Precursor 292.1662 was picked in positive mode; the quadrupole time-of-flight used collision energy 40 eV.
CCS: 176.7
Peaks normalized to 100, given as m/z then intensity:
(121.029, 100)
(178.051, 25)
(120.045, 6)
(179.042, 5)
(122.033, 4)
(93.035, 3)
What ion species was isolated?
[M+H]+
Neutral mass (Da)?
291.1583
Formula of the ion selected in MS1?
C15H22N3O3+
Anyone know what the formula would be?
C15H21N3O3
Which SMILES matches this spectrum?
CNC1CCCN(C(=O)c2ccc(OCC(N)=O)cc2)C1
Name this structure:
2-{4-[3-(methylamino)piperidine-1-carbonyl]phenoxy}acetamide
